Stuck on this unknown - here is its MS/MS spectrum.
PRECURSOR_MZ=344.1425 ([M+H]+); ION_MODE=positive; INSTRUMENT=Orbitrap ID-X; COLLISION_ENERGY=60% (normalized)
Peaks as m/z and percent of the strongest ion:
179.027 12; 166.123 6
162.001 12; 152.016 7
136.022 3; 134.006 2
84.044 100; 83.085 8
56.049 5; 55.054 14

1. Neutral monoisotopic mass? 343.1354
2. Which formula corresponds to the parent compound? C18H21N3O2S
3. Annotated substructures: amide, lactam, pyridine, thiophene
4. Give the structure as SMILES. O=C(NC1CC(=O)N(C2CCCCC2)C1)c1cnc2ccsc2c1
5. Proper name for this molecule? N-(1-cyclohexyl-5-oxopyrrolidin-3-yl)thieno[3,2-b]pyridine-6-carboxamide
